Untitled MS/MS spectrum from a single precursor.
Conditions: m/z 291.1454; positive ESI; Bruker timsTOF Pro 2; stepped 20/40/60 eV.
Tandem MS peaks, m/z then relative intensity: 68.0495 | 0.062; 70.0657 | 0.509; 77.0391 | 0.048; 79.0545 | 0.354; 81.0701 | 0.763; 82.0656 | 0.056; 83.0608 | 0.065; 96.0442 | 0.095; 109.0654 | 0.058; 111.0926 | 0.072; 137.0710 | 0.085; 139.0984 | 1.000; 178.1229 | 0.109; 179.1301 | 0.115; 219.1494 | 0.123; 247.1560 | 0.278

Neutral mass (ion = [M+H]+): 291.1454 - 1.0073 = 290.1381 Da.
18 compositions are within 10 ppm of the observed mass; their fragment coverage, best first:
C14H18N4O3 +0.8 ppm, 100%
C11H19FN4O4 -3.1 ppm, 100%
C8H19N8O2P +4.4 ppm, 100%
Result: C14H18N4O3 (+0.8 ppm, RDBE 8). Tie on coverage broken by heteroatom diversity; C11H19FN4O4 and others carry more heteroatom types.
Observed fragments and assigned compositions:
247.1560 C13H19N4O+, loss of carbon dioxide (CO2)
179.1301 C9H15N4+, loss of C5H4O3
178.1229 C11H16NO+, loss of C3H3N3O2
139.0984 C6H11N4+, loss of C8H8O3
96.0442 C5H6NO+, loss of C9H13N3O2
81.0701 C6H9+, loss of C8H10N4O3
79.0545 C6H7+, loss of C8H12N4O3
70.0657 C4H8N+, loss of C10H11N3O3; pyrrolinium (proline/pyrrolidine immonium)
68.0495 C4H6N+, loss of C10H13N3O3
Substructure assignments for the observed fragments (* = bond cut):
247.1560 *c1cn(C2CCN(C(=O)C3CC=CCC3)C2)nn1
178.1229 *C1CCN(C(=O)C2CC=CCC2)C1
139.0984 *c1cn(C2CCN(*)C2)nn1
96.0442 *C(=O)N1CCC(*)C1
Identified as O=C(O)c1cn(C2CCN(C(=O)C3CC=CCC3)C2)nn1 (molecular formula C14H18N4O3).
